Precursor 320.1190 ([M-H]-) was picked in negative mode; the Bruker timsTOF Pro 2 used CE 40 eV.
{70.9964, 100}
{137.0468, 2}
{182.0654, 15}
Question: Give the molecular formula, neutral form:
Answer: C14H19N5O2S
Question: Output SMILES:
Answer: Cc1nc(C2CCCOC2)sc1C(=O)NCc1nncn1C
